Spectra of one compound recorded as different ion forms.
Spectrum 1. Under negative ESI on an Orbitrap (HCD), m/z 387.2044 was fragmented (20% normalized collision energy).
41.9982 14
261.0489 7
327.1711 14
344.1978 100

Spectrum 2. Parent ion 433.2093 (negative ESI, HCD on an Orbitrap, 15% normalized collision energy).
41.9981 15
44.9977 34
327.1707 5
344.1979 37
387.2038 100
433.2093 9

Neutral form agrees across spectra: 388.2117 from 387.2044 as [M-H]-; 388.2111 from 433.2093 as [M+HCOO]-.
{"formula": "C20H28N4O4", "fragments": "from the [M-H]- precursor, 344.1978 C19H26N3O3-, 327.1711 C19H23N2O3-, 41.9982 CNO-", "smiles": "COc1cc(C)ccc1C(=O)N1CCC2(NC(=O)CCNC(N)=O)CCCC12"}
